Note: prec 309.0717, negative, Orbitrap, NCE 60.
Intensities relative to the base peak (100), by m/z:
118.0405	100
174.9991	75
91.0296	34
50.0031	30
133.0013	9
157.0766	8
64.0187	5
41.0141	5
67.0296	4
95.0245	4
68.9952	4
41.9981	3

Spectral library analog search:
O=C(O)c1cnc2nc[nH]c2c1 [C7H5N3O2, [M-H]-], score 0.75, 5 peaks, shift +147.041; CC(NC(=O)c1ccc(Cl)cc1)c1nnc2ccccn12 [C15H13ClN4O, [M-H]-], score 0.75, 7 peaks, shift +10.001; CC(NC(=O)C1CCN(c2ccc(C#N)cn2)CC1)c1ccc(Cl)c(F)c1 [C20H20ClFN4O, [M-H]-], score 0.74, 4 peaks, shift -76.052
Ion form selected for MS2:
[M-H]-
Neutral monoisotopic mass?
310.0790
Neutral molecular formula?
C12H9F3N6O
Fragment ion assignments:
133.0013 C4F3N2-, 118.0405 C6H4N3-, 64.0187 C4H2N-
Neutral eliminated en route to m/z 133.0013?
C8H8N4O
Any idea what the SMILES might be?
Cn1cc(NC(=O)c2ccc3nncn3c2)c(C(F)(F)F)n1
